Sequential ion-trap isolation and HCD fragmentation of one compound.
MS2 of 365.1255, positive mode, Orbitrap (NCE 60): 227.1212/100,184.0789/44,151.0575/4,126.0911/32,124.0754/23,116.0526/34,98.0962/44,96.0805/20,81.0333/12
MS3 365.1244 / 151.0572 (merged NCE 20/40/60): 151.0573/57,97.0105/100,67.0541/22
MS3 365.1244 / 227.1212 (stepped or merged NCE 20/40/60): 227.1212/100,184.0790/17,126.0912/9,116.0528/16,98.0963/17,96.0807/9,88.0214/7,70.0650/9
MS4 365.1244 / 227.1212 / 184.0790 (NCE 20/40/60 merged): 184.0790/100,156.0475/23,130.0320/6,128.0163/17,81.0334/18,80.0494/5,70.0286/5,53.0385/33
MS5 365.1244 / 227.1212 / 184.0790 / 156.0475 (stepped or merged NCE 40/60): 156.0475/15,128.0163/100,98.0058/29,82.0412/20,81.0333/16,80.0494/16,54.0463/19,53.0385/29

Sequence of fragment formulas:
C14H20F3N4O2S+, minus C3HF3N2O gives C11H19N2OS+, minus C2H5N gives C9H14NOS+, minus C2H4 gives C7H10NOS+
1. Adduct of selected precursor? [M+H]+
2. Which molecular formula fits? C14H19F3N4O2S
3. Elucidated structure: C1C(C(=O)N2CCSCC2)CCCN1Cc1nnc(C(F)(F)F)o1
